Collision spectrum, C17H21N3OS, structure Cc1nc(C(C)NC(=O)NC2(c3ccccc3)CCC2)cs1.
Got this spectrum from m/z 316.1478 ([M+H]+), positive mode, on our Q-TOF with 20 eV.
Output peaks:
316.1479 2
186.0702 17
169.0436 3
143.0643 67
131.0861 29
126.0377 100
103.0547 2
CCS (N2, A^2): 172.1
